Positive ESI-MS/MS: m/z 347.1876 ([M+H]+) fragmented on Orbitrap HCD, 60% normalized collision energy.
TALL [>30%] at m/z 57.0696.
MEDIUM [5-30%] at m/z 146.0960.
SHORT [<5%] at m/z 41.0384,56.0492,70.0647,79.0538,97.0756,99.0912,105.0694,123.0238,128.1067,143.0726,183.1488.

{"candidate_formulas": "C18H23FN4O2 (-0.5 ppm), C9H25F2N8O2P (-0.8 ppm), C13H23F5N4O (+3.2 ppm); 22 CHNOPSFCl formulas within 5 ppm", "formula": "C18H23FN4O2", "diagnostic_ions": "57.0696 = butyl cation", "groups": "amide; tertiary amine; benzene ring; piperazine; aryl fluoride", "smiles": "CC(C)(C)C(=O)N1CCN(Cc2noc(-c3ccc(F)cc3)n2)CC1"}
